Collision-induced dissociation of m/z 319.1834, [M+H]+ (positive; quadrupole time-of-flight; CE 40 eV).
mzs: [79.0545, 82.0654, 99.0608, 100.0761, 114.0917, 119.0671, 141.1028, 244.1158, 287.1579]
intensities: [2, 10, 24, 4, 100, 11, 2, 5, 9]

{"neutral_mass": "318.1755", "precursor_ion": "C15H25F2N2O3+", "fragments": "287.1579 C14H21F2N2O2+, 119.0671 C6H9F2+, 114.0917 C6H12NO+, 99.0608 C6H8F+, 82.0654 C5H8N+", "neutral_losses": "CH4O (methanol) to 287.1579", "formula": "C15H24F2N2O3", "rdbe": "4", "groups": "amide, methoxy, pyrrolidine", "smiles": "CNC(=O)C1(COC)CCCN1C(=O)C1CCC(F)(F)CC1"}
